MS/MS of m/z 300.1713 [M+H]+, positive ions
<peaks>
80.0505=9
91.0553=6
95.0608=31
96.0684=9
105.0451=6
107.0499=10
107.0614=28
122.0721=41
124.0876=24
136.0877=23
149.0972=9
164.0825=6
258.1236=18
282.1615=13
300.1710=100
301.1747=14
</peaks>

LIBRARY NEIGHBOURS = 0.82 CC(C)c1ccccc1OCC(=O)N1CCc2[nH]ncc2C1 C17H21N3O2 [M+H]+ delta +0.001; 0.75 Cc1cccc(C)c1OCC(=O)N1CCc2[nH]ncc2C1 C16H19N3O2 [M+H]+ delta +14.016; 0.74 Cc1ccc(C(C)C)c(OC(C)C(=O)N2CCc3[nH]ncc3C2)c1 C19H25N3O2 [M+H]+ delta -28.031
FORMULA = C17H21N3O2
NAME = 2-[4-(propan-2-yl)phenoxy]-1-{1H,4H,5H,6H,7H-pyrazolo[4,3-c]pyridin-5-yl}ethan-1-one
SMILES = CC(C)c1ccc(OCC(=O)N2CCc3[nH]ncc3C2)cc1
INSTRUMENT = Bruker timsTOF Pro 2
COLLISION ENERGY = stepped 20/40/60 eV
CCS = 170.5
